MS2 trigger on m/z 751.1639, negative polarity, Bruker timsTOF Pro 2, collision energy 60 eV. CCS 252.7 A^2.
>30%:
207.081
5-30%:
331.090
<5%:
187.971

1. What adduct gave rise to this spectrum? [2M-H]-
2. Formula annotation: C15H21ClN2O5S
3. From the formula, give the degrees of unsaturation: 6
4. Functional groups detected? carboxylic acid; tertiary amine; sulfonamide; benzene ring; morpholine; aryl chloride
5. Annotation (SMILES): Cc1c(C(=O)O)cc(Cl)cc1S(=O)(=O)NC(C)CN1CCOCC1
